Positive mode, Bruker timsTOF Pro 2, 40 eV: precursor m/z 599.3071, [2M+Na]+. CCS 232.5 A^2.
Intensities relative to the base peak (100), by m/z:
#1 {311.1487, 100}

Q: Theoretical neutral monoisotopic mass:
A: 288.1586
Q: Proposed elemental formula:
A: C15H20N4O2
Q: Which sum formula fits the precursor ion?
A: C30H40N8NaO4+
